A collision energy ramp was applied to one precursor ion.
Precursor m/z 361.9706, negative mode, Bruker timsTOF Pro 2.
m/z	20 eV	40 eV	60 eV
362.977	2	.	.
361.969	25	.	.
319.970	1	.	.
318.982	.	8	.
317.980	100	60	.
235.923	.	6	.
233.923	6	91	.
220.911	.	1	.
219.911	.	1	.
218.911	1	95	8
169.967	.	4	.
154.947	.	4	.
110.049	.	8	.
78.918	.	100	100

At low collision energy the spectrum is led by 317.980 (C11H13BrNO3S-); at high energy, 78.918 (Br-) takes over.
Question: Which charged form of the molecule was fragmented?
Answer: [M-H]-
Question: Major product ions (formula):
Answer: 317.980 C11H13BrNO3S-; 233.923 C6H5BrNO2S-; 218.911 C6H4BrO2S-; 78.918 Br-
Question: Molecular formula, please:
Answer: C12H14BrNO5S
Question: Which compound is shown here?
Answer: 1-(3-bromobenzenesulfonyl)-3-methoxypyrrolidine-3-carboxylic acid
Question: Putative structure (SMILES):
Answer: COC1(C(=O)O)CCN(S(=O)(=O)c2cccc(Br)c2)C1
